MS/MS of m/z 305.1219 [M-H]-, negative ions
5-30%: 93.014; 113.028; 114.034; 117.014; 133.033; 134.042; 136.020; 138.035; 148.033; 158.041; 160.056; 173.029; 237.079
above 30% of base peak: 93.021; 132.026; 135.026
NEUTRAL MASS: 306.1292
FORMULA: C15H16F2N4O
RDBE: 9
SMILES: CCn1nncc1C(=O)NC1(c2ccc(F)cc2F)CCC1
INSTRUMENT: Bruker timsTOF Pro 2
COLLISION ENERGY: 60 eV
CCS: 168.4
